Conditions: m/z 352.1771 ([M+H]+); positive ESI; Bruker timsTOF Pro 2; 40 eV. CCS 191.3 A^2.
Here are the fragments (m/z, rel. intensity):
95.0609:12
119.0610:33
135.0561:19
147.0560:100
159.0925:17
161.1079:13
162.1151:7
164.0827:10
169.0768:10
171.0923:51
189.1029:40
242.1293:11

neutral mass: 351.1695
precursor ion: C19H22N5O2+
fragments: 189.1029 C11H13N2O+, 171.0923 C11H11N2+, 161.1079 C10H13N2+, 159.0925 C10H11N2+, 147.0560 C8H7N2O+, 135.0561 C7H7N2O+, 119.0610 C7H7N2+, 95.0609 C5H7N2+
formula: C19H21N5O2
rdbe: 12
groups: amide; aniline nitrogen; benzene ring; pyrrolidine; pyrazole
smiles: Cc1cnn(Cc2cc(C(=O)Nc3ccccc3N3CCCC3)no2)c1
